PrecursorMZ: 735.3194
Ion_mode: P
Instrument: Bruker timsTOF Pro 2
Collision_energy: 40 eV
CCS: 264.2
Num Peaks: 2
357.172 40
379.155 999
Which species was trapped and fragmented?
[2M+Na]+
Assigned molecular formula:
C19H21FN4O2
Report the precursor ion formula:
C38H42F2N8NaO4+
